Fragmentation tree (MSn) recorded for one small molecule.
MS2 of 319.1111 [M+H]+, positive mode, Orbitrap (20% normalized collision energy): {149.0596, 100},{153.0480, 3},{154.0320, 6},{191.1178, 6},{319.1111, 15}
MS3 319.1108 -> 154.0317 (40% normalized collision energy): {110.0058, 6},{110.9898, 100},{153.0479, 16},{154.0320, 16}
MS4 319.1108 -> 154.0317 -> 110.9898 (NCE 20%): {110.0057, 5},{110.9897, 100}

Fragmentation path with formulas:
C16H19N2O3S+ -(C9H11NO2)-> C7H8NOS+ -(C2H5N)-> C5H3OS+
What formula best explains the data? C16H18N2O3S. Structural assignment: Cc1cccc(C(=O)NCCNC(=O)c2cccs2)c1OC.
